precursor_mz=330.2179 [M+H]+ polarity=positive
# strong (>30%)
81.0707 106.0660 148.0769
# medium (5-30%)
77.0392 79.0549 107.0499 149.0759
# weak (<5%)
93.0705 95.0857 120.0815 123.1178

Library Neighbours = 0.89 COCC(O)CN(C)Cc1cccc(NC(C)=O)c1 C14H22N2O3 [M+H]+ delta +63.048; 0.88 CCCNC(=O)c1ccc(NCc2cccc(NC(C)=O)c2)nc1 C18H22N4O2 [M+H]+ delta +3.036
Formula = C19H27N3O2
Precursor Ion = C19H28N3O2+
Fragments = 148.0769 C9H10NO+; 106.0660 C7H8N+; 81.0707 C6H9+; 79.0549 C6H7+; 77.0392 C6H5+
Diagnostic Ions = 77.0392 = phenyl
Groups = amide; urea; benzene ring
Smiles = CC(=O)Nc1cccc(CNC(=O)NC(C)C2CC3CCC2C3)c1
Instrument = Bruker timsTOF Pro 2
Collision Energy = 60 eV
Ccs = 178.6
